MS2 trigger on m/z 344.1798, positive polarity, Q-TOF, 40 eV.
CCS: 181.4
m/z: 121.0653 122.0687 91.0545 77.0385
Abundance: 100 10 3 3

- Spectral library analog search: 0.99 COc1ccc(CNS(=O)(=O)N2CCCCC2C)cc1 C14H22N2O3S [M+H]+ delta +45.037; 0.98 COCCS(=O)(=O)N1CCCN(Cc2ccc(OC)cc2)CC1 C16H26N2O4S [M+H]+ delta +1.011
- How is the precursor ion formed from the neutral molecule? [M+H]+
- Assigned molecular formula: C19H25N3OS
- SMILES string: COc1ccc(CN(Cc2nccs2)C2CC23CCNCC3)cc1
